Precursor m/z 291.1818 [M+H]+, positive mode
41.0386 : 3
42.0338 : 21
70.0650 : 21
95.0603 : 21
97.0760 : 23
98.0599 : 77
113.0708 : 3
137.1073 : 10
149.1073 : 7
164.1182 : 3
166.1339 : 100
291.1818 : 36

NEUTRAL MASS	290.1743
CANDIDATE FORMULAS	C15H22N4O2 (+0.9 ppm), C12H23FN4O3 (-3.1 ppm), C10H23ClN8 (+3.8 ppm); 6 CHNOPSFCl formulas within 5 ppm
FORMULA	C15H22N4O2
PRECURSOR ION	C15H23N4O2+
FRAGMENTS	166.1339 C9H16N3+; 98.0599 C5H8NO+; 97.0760 C5H9N2+; 70.0650 C4H8N+; 42.0338 C2H4N+
DIAGNOSTIC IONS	70.0650 = pyrrolinium (proline/pyrrolidine immonium)
SMILES	Cc1cc(C2CCCN(C(=O)C3CCC(=O)N3C)C2)n[nH]1
INSTRUMENT	Orbitrap ID-X, MSn scans merged into one pseudo-MS2
COLLISION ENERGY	merged NCE 20/30/40/60
